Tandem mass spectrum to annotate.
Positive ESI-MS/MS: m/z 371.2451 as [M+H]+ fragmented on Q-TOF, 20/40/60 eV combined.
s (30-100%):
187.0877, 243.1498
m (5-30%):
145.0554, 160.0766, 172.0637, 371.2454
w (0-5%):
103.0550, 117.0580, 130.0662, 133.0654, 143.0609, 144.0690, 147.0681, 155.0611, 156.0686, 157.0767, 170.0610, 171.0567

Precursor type [M+H]+; M(neutral) = 371.2451 - 1.0073 = 370.2378 Da.
formula_candidates=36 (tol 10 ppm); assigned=C21H30N4O2; error=+2.6 ppm; rdbe=9
Formulas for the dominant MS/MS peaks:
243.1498 C15H19N2O+, loss of C6H12N2O
187.0877 C11H11N2O+, loss of C10H20N2O
172.0637 C10H8N2O+, loss of C11H23N2O
170.0610 C11H8NO+, loss of C10H23N3O
144.0690 C9H8N2+, loss of C12H23N2O2
Candidate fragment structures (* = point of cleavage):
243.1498 *Cc1cn(C(C)(C)C)nc1-c1cccc(OC)c1
187.0877 *Cc1cn(*)nc1-c1cccc(OC)c1
172.0637 *c1cn(*)nc1-c1cccc(OC)c1
Our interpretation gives 2-(1-{[1-tert-butyl-3-(3-methoxyphenyl)-1H-pyrazol-4-yl]methyl}pyrrolidin-3-yl)acetamide (C21H30N4O2): COc1cccc(-c2nn(C(C)(C)C)cc2CN2CCC(CC(N)=O)C2)c1
